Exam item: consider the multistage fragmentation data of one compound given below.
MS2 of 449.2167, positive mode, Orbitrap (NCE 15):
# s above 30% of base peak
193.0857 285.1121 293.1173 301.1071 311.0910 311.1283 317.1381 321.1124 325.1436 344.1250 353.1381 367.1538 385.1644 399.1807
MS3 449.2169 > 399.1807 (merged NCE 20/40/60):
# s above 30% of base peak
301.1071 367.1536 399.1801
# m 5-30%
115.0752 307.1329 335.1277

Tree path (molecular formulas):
C24H33O8+ -(CH6O2)-> C23H27O6+
In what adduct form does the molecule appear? [M+H]+. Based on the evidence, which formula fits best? C24H32O8. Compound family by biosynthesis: Shikimates and Phenylpropanoids / Lignans. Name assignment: Asatone. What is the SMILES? C=CCC1=CC2(OC)C(=O)C(OC)(OC)C1C1C(OC)(OC)C(=O)C(OC)=CC12CC=C.
